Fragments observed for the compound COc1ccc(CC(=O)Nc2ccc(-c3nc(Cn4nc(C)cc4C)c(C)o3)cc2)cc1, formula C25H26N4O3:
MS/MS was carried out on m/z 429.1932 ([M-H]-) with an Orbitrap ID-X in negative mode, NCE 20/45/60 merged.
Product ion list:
MZ: [106.0418,429.1925,95.0608,185.0717]
RelativeIntensity: [100,96,16,12]
